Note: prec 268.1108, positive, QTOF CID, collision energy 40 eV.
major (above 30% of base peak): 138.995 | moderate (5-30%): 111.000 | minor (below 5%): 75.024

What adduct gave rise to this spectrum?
[M+H]+
Candidate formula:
C14H18ClNO2
Groups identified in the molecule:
amide; benzene ring; aryl chloride
Structure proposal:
CC(C)OC1CC(NC(=O)c2ccccc2Cl)C1
Name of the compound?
2-chloro-N-[(1s,3s)-3-(propan-2-yloxy)cyclobutyl]benzamide
